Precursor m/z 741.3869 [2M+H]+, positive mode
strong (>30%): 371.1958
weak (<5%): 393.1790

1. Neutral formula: C21H26N2O4
2. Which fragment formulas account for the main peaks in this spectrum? 371.1958 C21H27N2O4+
3. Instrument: Bruker timsTOF Pro 2
4. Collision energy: 20 eV
5. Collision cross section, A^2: 267.8
